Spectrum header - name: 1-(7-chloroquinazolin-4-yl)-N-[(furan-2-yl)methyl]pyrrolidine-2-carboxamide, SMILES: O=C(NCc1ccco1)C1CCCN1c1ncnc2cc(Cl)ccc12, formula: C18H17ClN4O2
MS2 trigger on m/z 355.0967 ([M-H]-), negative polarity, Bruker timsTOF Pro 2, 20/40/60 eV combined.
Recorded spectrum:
135.995 2
163.007 7 C8H4ClN2-
177.022 7 C9H6ClN2-
178.018 7 C8H5ClN3-
196.088 7 C12H10N3-
204.033 11 C10H7ClN3-
230.013 14 C11H5ClN3O-
232.065 100 C12H11ClN3-
258.045 22 C13H9ClN3O-
260.059 3 C13H11ClN3O-
355.097 32 C18H16ClN4O2-
